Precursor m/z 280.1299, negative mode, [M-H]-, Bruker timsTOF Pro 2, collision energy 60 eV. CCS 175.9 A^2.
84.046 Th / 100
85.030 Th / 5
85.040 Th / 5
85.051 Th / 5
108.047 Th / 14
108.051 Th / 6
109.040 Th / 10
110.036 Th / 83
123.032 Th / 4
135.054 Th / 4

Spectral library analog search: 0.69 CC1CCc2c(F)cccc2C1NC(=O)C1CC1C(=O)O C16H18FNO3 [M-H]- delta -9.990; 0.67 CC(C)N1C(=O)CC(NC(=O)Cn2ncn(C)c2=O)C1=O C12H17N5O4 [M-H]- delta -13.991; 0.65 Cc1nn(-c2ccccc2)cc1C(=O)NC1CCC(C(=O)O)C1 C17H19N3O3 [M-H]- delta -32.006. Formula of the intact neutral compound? C13H19N3O4. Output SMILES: CC(NC(=O)C1(C(=O)O)CC1)c1nc(C(C)(C)C)no1.
